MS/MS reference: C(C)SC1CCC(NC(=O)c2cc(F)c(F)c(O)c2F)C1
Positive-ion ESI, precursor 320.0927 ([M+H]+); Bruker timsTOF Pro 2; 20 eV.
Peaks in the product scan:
67.0547 7 C5H7+
129.0741 12 C7H13S+
175.0008 12
192.0275 100
258.0739 30 C12H11F3NO2+
320.0934 23 C14H17F3NO2S+
CCS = 167.4
